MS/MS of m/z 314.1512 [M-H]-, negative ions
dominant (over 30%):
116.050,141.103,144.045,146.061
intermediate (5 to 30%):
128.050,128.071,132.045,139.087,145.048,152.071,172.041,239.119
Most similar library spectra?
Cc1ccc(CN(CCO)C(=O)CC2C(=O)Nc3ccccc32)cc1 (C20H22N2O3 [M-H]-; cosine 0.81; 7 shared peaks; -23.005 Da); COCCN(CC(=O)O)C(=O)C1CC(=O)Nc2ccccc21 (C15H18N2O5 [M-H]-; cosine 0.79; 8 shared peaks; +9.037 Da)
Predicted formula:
C17H21N3O3
What's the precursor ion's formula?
C17H20N3O3-
Functional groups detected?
amide; lactam; benzene ring; piperidine
In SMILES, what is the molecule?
CNC(=O)C1CCCCN1C(=O)CC1C(=O)Nc2ccccc21
Compound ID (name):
N-methyl-1-[2-(2-oxo-2,3-dihydro-1H-indol-3-yl)acetyl]piperidine-2-carboxamide
MS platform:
Bruker timsTOF Pro 2
Energy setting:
40 eV
CCS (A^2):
173.2
